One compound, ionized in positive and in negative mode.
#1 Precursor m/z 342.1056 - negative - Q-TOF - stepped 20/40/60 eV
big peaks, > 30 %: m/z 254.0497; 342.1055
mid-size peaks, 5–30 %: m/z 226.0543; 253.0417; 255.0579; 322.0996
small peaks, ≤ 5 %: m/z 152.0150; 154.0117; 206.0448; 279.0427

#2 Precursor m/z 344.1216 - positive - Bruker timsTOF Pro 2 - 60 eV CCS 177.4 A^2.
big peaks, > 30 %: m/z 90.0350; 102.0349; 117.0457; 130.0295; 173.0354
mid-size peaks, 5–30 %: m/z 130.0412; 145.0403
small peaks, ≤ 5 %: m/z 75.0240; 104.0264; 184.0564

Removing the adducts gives 343.1129 from 342.1056 as [M-H]-, 343.1143 from 344.1216 as [M+H]+.
1. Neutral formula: C18H15F2N3O2
2. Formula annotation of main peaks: from the [M-H]- precursor, 322.0996 C18H13FN3O2-
3. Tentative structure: C(=O)(Nc1ccc(F)cc1F)c1ccccc1-c1nc(C(C)C)no1
